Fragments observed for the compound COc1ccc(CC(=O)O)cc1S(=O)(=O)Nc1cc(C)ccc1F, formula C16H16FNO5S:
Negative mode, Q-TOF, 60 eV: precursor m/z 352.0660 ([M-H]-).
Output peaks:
below 5%: [131.0595]
5-30%: [277.0551, 192.0851, 192.0786, 177.0579, 121.0277 [C7H5O2-], 103.0409, 90.0470 [C7H6-], 77.0392 [C6H5-]]
above 30% of base peak: [124.0573 [C7H7FN-], 119.0492 [C8H7O-], 105.0339 [C7H5O-]]
